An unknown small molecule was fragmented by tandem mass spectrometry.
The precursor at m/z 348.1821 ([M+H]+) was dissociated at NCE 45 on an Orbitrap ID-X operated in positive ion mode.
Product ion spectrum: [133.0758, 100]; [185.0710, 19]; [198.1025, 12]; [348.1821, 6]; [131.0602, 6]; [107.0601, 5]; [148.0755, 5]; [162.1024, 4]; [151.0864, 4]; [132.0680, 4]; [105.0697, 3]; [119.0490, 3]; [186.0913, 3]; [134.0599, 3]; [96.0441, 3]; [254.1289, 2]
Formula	C20H21N5O
Smiles	C1C(N(C)C(=O)c2ccc(Cn3ccnc3)cc2)CN1c1ccccn1
